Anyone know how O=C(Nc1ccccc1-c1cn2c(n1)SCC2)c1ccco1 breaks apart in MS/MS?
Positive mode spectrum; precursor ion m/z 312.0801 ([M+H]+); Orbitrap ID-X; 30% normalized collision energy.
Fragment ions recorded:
"mass","Int."
"95.0127","9.8"
"244.0542","18.7"
"266.0386","2.0"
"266.0748","3.3"
"294.0699","100.0"
"312.0804","35.5"
